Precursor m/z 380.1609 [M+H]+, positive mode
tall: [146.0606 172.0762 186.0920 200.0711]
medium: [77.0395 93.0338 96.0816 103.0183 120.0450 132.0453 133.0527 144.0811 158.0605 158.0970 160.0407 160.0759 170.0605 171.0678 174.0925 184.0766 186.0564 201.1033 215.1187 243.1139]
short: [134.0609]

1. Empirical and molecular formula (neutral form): C21H21N3O4
2. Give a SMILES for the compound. NC(=O)c1ccc(OCC(=O)N2CCCC(c3nc4ccccc4o3)C2)cc1
3. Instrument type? Bruker timsTOF Pro 2
4. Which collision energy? 60 eV
5. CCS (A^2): 177.7
